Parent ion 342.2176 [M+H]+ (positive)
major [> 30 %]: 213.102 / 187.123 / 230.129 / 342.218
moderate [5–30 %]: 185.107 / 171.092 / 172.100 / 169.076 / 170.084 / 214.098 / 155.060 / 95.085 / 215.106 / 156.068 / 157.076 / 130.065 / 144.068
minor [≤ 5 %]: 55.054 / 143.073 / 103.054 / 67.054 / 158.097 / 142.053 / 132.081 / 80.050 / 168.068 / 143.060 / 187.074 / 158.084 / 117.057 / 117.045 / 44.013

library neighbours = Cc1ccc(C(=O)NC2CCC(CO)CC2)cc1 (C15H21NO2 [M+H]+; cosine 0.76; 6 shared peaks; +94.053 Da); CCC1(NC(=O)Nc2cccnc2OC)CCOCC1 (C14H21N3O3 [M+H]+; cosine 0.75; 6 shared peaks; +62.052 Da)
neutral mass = 341.2103
formula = C20H27N3O2
fragments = 230.129 C13H16N3O+; 213.102 C13H13N2O+; 187.123 C12H15N2+
groups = amide; alcohol; benzene ring
smiles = CCc1nc2ccc(C(=O)NC3CCC(CO)CC3)cc2nc1CC
name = 2,3-diethyl-N-[(1s,4s)-4-(hydroxymethyl)cyclohexyl]quinoxaline-6-carboxamide
instrument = Orbitrap ID-X, MSn scans merged into one pseudo-MS2
collision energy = NCE 20/40/45/60 merged
